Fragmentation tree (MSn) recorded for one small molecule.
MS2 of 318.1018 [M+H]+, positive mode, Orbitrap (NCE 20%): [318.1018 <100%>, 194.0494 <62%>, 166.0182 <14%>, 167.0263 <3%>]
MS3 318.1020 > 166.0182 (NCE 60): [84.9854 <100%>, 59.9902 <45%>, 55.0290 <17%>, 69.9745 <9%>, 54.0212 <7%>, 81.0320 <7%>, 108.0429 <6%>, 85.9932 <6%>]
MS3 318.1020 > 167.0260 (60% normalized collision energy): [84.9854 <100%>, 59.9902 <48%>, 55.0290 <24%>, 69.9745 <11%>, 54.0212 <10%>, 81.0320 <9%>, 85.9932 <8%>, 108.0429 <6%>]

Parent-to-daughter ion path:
C14H16N5O2S+ -(C9H12O2)-> C5H4N5S+
C14H16N5O2S+ -(C9H11O2)-> C5H5N5S+
1. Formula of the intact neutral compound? C14H15N5O2S
2. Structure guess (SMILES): COc1ccccc1OCCSc1nc2ncnc(N)c2[nH]1
